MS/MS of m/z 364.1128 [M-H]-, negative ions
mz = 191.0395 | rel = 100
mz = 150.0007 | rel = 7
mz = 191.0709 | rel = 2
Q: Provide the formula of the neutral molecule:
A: C20H19N3O2S
Q: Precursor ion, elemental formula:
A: C20H18N3O2S-
Q: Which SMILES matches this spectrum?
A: Cc1ccccc1-c1nnc(CSc2ccc(NC(=O)C3CC3)cc2)o1
Q: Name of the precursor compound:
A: N-[4-({[5-(2-METHYLPHENYL)-1,3,4-OXADIAZOL-2-YL]METHYL}SULFANYL)PHENYL]CYCLOPROPANECARBOXAMIDE
Q: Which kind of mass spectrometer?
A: Orbitrap ID-X
Q: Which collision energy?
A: 30% (normalized)
